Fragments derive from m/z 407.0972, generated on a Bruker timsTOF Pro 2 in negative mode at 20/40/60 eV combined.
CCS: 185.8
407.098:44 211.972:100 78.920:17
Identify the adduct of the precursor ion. [M-H]-
Identify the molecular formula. C19H25BrN2O3
Deduce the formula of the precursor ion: C19H24BrN2O3-
Which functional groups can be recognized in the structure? amide, benzene ring, aryl bromide
Structure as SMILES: CC(CC(=O)N1CCOc2c(Br)cccc21)NC(=O)C1CCCCC1
